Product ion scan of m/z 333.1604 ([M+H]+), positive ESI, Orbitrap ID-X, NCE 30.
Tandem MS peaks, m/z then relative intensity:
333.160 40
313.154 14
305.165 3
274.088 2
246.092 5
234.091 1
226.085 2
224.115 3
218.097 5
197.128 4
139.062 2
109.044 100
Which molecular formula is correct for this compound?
C18H21FN2O3
Identify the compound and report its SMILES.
Cc1cc(=O)c(OCc2ccccc2F)cn1CC(=O)NC(C)C
